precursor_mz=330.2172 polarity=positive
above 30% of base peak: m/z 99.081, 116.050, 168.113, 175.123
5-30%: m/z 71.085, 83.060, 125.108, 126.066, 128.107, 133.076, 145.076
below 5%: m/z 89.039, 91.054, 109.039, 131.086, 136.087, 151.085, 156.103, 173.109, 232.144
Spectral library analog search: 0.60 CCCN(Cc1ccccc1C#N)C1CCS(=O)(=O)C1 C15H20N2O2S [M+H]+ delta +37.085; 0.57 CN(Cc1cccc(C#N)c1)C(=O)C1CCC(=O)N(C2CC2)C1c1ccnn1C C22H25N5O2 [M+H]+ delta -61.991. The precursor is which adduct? [M+H]+. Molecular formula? C19H27N3O2. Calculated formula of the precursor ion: C19H28N3O2+. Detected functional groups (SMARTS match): amide; nitrile; benzene ring. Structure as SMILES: CC(C)N(Cc1ccc(C#N)cc1)C(=O)CNC(=O)CC(C)(C)C. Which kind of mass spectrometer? Bruker timsTOF Pro 2. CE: 40 eV. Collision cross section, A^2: 186.4.
